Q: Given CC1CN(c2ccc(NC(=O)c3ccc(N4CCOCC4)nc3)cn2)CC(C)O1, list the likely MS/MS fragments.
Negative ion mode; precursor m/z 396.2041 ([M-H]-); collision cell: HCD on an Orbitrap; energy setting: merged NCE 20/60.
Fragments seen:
41.998 6
68.050 2
76.019 11
86.061 4
94.029 33
119.061 4
133.077 4
135.019 7
163.087 3
174.067 2
310.131 6
322.131 7
396.204 100
